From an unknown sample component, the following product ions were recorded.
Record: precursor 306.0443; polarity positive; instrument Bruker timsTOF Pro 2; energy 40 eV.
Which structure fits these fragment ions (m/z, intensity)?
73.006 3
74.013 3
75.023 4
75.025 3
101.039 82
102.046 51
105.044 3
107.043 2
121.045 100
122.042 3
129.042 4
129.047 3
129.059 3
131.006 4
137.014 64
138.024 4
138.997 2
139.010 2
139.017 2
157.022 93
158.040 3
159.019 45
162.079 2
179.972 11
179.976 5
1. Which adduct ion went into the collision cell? [M+H-NH3]+
2. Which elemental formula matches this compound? C14H12ClFN4O2
3. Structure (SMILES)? NC(=O)c1nccnc1C(=O)NCCc1ccc(F)cc1Cl
